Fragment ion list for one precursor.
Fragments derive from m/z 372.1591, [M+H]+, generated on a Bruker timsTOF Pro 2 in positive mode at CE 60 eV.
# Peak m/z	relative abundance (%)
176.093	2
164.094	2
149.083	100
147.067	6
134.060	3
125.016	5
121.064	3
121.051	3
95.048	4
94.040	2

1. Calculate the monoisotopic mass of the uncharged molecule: 371.1513
2. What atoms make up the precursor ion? C19H23ClN5O+
3. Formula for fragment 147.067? C7H7N4+
4. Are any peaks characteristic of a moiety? 125.016 = chlorobenzyl
5. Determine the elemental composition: C19H22ClN5O
6. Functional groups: aniline nitrogen; benzene ring; aryl chloride
7. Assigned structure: CCc1nnc2ccc(NCC3(c4cccc(Cl)c4)CCOCC3)nn12
